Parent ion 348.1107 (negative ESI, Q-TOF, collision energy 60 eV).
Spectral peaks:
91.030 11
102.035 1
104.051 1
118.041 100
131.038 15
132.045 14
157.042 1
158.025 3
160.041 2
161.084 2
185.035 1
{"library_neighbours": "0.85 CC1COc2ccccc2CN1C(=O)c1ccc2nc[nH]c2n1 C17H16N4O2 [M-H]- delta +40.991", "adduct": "[M-H]-", "formula": "C18H15N5O3", "precursor_ion": "C18H14N5O3-", "smiles": "c1(NCCNC(=O)c2ccc(-c3ccco3)[nH]c2=O)ncccc1C#N"}
